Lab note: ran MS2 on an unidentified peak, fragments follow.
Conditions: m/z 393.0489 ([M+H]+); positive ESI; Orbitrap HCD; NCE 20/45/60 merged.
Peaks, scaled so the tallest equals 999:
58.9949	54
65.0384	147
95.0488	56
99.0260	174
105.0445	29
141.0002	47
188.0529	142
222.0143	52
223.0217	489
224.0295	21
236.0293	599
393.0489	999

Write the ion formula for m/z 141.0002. C6H5O2S+. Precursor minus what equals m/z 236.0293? C6H7NO2S. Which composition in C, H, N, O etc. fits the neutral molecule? C18H17ClN2O2S2. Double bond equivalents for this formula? 11. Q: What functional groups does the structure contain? sulfonamide, benzene ring, thiazole, aryl chloride. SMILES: Cc1nc(-c2ccc(Cl)cc2)sc1CCNS(=O)(=O)c1ccccc1.
